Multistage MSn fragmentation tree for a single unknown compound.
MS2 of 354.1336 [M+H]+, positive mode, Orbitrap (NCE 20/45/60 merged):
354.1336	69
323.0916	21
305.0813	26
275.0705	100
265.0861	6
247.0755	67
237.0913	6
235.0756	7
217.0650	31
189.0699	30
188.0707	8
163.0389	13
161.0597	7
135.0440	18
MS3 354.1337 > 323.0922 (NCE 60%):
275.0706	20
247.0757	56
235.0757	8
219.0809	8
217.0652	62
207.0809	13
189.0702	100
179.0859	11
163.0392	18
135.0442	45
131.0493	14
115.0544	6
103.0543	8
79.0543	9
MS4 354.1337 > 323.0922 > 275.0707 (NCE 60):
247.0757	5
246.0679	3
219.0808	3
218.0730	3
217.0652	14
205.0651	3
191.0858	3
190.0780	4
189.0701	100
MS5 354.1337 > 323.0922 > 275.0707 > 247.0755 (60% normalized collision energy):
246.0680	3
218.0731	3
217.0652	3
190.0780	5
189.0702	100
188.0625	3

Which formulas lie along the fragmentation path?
C20H20NO5+ -(CH5N)-> C19H15O5+ -(CH4O2)-> C18H11O3+ -(CO)-> C17H11O2+
Anyone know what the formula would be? C20H19NO5
Compound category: Alkaloids and derivatives > Benzophenanthridine alkaloids > Hexahydrobenzophenanthridine alkaloids
SMILES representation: CN1Cc2c(ccc3c2OCO3)C2C(O)Cc3cc4c(cc3C21)OCO4
Record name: Chelidonine
